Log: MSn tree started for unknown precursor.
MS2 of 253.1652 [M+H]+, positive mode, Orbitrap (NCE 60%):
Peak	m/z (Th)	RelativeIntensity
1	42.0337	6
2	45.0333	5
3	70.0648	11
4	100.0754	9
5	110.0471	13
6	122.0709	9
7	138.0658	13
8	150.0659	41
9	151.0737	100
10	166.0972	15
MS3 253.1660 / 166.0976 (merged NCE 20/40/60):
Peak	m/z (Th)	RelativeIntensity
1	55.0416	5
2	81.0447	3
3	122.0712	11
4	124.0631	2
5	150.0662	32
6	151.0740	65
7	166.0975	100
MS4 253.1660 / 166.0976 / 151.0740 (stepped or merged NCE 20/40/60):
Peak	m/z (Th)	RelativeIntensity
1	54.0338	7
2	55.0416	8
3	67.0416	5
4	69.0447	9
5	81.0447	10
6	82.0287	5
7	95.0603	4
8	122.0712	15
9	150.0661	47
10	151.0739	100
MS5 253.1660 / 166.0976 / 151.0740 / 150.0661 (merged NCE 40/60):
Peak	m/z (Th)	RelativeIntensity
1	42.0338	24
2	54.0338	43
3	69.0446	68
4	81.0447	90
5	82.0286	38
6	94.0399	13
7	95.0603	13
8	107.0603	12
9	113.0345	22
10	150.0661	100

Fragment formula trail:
C12H21N4O2+, minus C4H9NO gives C8H12N3O+, minus CH3 gives C7H9N3O+, minus H gives C7H8N3O+
Formula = C12H20N4O2
Smiles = C1CN(c2ncnc(C)c2OC)CCN1CCO
